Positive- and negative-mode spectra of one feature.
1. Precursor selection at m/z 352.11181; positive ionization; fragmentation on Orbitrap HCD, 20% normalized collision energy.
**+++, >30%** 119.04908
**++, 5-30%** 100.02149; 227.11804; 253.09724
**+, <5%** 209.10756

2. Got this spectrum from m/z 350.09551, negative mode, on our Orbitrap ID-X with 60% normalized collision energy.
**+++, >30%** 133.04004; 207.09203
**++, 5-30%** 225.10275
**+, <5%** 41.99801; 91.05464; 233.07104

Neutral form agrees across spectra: 351.1045 from 352.11181 as [M+H]+; 351.1028 from 350.09551 as [M-H]-.
- Provide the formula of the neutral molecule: C19H17N3O2S
- Write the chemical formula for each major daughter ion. from the [M+H]+ precursor, 253.09724 C15H13N2O2+; 227.11804 C14H15N2O+; 119.04908 C8H7O+; 100.02149 C4H6NS+
- SMILES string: Cc1ccccc1C(=O)Nc1ccccc1NC(=O)Nc1cccs1
